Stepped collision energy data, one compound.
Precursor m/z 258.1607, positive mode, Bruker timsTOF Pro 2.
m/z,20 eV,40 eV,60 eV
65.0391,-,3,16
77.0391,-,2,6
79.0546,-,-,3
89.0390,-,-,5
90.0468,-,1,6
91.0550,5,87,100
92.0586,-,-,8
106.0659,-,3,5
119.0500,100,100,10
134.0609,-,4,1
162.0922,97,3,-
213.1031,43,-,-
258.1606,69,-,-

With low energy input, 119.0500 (C8H7O+) is the prominent product ion; with high energy input, 91.0550 (C7H7+) is.
Which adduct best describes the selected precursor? [M+H]+. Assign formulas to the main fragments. 213.1031 C13H13N2O+; 162.0922 C10H12NO+; 119.0500 C8H7O+; 91.0550 C7H7+. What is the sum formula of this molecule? C15H19N3O. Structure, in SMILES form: CCNC(=O)c1cccc(Cn2nc(C)cc2C)c1.
